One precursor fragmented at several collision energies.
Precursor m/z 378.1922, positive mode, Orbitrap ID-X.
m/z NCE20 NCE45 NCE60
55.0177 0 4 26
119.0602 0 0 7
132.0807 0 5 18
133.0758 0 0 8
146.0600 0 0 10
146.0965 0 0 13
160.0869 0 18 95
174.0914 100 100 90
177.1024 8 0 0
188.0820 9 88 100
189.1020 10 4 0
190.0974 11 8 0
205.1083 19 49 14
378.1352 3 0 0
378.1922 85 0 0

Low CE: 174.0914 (C11H12NO+) most intense. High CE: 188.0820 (C10H10N3O+) most intense.
{"adduct": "[M+H]+", "fragments": "205.1083 C10H13N4O+, 190.0974 C10H12N3O+, 189.1020 C11H13N2O+, 188.0820 C10H10N3O+, 174.0914 C11H12NO+, 160.0869 C9H10N3+, 146.0965 C10H12N+, 132.0807 C9H10N+", "formula": "C21H23N5O2", "smiles": "Cc1nc2c(cc1C(=O)NC(C)c1ccc3c(c1)CCC(=O)N3)c(C)nn2C"}
